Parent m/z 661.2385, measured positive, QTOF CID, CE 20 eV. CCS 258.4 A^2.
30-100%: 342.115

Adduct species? [2M+Na]+. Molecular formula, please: C17H21NO3S.
